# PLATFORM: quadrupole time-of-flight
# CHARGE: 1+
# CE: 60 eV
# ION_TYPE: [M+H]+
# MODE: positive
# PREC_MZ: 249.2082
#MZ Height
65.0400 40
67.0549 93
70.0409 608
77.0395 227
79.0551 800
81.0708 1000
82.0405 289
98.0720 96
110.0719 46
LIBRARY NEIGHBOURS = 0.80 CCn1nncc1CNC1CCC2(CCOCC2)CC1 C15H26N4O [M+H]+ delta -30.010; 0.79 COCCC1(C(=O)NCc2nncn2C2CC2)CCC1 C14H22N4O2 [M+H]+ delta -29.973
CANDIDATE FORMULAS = C11H25FN4O (-1.3 ppm), C14H24N4 (+3.3 ppm), C13H29ClN2 (-4.0 ppm), C13H28O4 (+8.7 ppm)
FORMULA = C14H24N4
NAME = N-[(1-ethyl-1H-1,2,3-triazol-5-yl)methyl]spiro[3.5]nonan-2-amine
SMILES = CCn1nncc1CNC1CC2(CCCCC2)C1
